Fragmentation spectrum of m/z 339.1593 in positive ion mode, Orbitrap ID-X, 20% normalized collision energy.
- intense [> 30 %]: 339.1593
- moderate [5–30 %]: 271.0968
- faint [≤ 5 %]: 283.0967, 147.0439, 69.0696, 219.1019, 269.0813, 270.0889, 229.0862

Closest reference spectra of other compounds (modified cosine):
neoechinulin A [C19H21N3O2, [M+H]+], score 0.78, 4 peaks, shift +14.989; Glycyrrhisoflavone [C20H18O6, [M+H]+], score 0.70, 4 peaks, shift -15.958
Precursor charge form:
[M+H]+
Formula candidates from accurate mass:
C21H22O4 (+0.6 ppm), C12H16F2N10 (-2.1 ppm), C16H23ClN4O2 (+3.2 ppm), C22H18N4 (-3.3 ppm); 24 CHNOPSFCl formulas within 5 ppm
Give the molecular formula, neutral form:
C21H22O4
What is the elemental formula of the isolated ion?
C21H23O4+
What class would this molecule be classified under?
Flavonoids / Flavans
Metabolite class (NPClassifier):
Shikimates and Phenylpropanoids / Flavonoids
Name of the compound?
Bavachinin
SMILES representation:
COc1cc2c(cc1CC=C(C)C)C(=O)CC(c1ccc(O)cc1)O2
